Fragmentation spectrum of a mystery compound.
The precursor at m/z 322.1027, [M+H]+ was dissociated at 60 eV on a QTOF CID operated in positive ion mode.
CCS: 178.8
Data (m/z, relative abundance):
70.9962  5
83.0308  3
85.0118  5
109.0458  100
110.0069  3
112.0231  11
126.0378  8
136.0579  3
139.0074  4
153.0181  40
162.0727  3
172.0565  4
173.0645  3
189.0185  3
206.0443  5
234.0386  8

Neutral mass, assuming [M+H]+: 322.1027 - 1.0073 = 321.0954 Da.
Elemental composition C15H16FN3O2S (+2.2 ppm, RDBE 9), picked from 63 formulas within 10 ppm.
Diagnostic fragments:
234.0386 C12H9FNOS+, loss of C3H8N2O
206.0443 C11H9FNS+, loss of C4H8N2O2
109.0458 C7H6F+, loss of C8H11N3O2S; fluorobenzyl
Substructures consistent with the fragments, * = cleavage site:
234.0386 *C(=O)c1sc(Cc2ccc(F)cc2)nc1C
206.0443 *c1sc(Cc2ccc(F)cc2)nc1C
109.0458 *Cc1ccc(F)cc1
Compound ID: 2-({2-[(4-fluorophenyl)methyl]-4-methyl-1,3-thiazol-5-yl}formamido)propanamide; molecular formula C15H16FN3O2S; SMILES Cc1nc(Cc2ccc(F)cc2)sc1C(=O)NC(C)C(N)=O
